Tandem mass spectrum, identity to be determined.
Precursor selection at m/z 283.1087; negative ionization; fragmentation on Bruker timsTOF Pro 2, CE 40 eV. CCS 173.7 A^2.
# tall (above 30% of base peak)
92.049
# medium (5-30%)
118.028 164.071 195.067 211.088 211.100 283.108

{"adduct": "[M-H]-", "neutral_mass": "284.1161", "precursor_ion": "C16H15N2O3-", "formula": "C16H16N2O3", "rdbe": "10", "smiles": "COCC(=O)Nc1ccc(C(=O)Nc2ccccc2)cc1"}
